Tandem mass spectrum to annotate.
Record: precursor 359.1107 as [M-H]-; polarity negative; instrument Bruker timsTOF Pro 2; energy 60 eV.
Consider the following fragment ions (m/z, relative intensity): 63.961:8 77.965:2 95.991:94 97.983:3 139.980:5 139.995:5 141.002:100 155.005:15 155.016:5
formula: C15H24N2O4S2
smiles: COC(=O)c1ccc(S(=O)(=O)NC2CCN(C(C)(C)C)CC2)s1
